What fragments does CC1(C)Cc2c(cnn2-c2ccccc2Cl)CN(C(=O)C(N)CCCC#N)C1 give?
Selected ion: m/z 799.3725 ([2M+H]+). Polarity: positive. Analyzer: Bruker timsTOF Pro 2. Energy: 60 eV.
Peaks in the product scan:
{"ms2": [[400.190, 100, "C21H27ClN5O+"], [276.126, 46, "C15H19ClN3+"], [205.053, 39, "C11H10ClN2+"], [97.077, 13, "C5H9N2+"], [170.086, 5]]}
